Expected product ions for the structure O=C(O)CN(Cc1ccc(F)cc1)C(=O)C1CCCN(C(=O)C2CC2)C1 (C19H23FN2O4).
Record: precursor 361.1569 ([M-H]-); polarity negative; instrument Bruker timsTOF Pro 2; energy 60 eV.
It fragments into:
84.0451 : 58 = C4H6NO-; 95.0299 : 38 = C6H4F-; 109.0464 : 59 = C7H6F-; 133.0461 : 93; 134.0415 : 100 = C8H5FN-; 147.0636 : 20; 164.0519 : 18 = C9H7FNO-; 189.0593 : 25
CCS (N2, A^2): 187.5
